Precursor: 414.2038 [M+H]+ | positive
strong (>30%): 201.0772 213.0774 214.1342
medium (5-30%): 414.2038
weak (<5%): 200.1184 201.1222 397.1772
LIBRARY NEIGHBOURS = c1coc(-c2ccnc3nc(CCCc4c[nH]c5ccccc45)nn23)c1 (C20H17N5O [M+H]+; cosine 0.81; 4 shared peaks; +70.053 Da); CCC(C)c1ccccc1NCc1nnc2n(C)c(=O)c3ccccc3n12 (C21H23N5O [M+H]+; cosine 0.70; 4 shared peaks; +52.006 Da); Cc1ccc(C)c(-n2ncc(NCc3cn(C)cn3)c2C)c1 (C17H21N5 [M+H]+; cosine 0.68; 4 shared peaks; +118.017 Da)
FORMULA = C23H23N7O
FRAGMENTS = 214.1342 C13H16N3+; 213.0774 C11H9N4O+; 201.0772 C10H9N4O+
RDBE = 16
SMILES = Cc1ccc(C)c(-n2ncc(NCc3nnc4n(C)c(=O)c5ccccc5n34)c2C)c1
INSTRUMENT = Orbitrap ID-X
COLLISION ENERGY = 20% (normalized)
